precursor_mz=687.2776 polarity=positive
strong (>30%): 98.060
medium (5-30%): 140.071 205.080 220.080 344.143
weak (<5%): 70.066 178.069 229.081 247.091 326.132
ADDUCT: [2M+H]+
NEUTRAL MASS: 343.1354
FORMULA: C18H21N3O2S
SMILES: O=C(CC1CCCC(=O)N1)Nc1nc2c3c(ccc2s1)CCCC3
NAME: N-{6H,7H,8H,9H-naphtho[1,2-d][1,3]thiazol-2-yl}-2-(6-oxopiperidin-2-yl)acetamide
INSTRUMENT: Bruker timsTOF Pro 2
COLLISION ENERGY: 60 eV
CCS: 248.4
